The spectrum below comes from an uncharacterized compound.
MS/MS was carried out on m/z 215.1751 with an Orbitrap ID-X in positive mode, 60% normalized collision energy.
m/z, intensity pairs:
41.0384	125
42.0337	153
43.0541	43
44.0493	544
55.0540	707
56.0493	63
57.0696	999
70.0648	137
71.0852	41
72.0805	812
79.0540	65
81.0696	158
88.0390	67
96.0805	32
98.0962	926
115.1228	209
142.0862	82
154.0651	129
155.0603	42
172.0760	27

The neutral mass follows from [M+H]+ as 215.1751 - 1.0073 = 214.1678 Da.
Formula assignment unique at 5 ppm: C11H22N2O2 (err -1.4 ppm, RDBE 2).
Working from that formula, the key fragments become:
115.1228 C6H15N2+, loss of a Boc group, as isobutene + CO2 (C5H8O2)
98.0962 C6H12N+, loss of C5H11NO2
81.0696 C6H9+, loss of C5H14N2O2
72.0805 C4H10N+, loss of C7H13NO2
57.0696 C4H9+, loss of C7H14N2O2; butyl cation
55.0540 C4H7+, loss of C7H16N2O2
44.0493 C2H6N+, loss of C9H17NO2
Suggested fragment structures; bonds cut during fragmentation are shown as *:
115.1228 *N1CCNC(C)(C)C1
98.0962 *CCNC(C)(C)C*
57.0696 *C(C)(C)C
55.0540 *C(C)(C)C
Candidate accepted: CC1(C)CN(C(=O)OC(C)(C)C)CCN1, C11H22N2O2.
